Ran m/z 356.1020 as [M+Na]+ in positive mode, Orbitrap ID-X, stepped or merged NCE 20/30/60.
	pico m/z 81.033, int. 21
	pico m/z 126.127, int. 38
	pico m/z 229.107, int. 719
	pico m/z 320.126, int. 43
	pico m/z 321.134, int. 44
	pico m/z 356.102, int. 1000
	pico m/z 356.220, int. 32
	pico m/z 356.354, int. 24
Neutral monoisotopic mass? 333.1132. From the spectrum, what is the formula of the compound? C18H20ClNO3. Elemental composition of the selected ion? C18H20ClNNaO3+. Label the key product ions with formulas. 321.134 C18H20NNaO3+; 320.126 C18H19NNaO3+; 229.107 C12H16NNaO2+. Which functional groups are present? amide, benzene ring, piperidine, furan, aryl chloride. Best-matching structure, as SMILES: CC1CCCN(C(=O)c2ccc(COc3ccccc3Cl)o2)C1.
